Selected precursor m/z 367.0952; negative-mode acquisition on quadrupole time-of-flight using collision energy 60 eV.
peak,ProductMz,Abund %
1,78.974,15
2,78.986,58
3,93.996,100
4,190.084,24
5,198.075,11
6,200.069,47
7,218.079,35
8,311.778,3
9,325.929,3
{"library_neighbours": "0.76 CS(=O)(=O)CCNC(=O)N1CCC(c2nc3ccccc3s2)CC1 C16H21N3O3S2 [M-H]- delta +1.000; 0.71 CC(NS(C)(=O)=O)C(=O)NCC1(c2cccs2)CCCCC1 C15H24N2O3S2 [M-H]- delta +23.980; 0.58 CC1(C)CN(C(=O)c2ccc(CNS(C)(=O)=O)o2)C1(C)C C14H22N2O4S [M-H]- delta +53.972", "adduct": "[M-H]-", "formula": "C14H19F3N2O4S", "rdbe": "5", "smiles": "CS(=O)(=O)NCc1ccc(C(=O)N2CCC(CC(F)(F)F)CC2)o1"}
